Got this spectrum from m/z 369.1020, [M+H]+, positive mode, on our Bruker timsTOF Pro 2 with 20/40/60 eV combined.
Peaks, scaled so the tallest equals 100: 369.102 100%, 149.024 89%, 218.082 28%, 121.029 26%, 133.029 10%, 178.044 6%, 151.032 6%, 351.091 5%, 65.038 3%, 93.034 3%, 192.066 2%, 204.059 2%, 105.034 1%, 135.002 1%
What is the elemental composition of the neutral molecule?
C18H16N4O3S
Please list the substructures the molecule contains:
carboxylic acid, amide, aniline nitrogen, benzene ring, piperazine, thiophene, pyrimidine
Which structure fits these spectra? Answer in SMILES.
O=C(O)c1cccc(C(=O)N2CCN(c3ncnc4sccc34)CC2)c1
